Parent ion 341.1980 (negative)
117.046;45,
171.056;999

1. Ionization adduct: [M-H]-
2. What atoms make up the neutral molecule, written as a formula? C19H26N4O2
3. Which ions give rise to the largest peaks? 171.056 C10H7N2O-; 117.046 C7H5N2-
4. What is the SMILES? CN(C)CC1CCN(C(=O)CCc2nc3ccccc3c(=O)[nH]2)CC1
5. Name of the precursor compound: 2-(3-{4-[(dimethylamino)methyl]piperidin-1-yl}-3-oxopropyl)-3,4-dihydroquinazolin-4-one
6. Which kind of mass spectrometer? Bruker timsTOF Pro 2
7. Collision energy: 60 eV
8. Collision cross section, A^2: 183.9
